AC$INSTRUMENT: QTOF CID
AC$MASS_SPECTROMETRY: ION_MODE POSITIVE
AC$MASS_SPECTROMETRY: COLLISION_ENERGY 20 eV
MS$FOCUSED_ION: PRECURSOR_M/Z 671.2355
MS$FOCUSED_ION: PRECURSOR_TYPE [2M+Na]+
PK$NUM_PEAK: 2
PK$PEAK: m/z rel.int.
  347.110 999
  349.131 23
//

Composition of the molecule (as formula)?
C17H16N4O3
